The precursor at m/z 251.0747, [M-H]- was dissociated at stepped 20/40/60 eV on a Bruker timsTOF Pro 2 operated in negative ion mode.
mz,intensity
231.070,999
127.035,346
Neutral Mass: 252.0823
Formula: C11H10F2N4O
Smiles: Cn1cnnc1NC(=O)Cc1ccc(F)cc1F
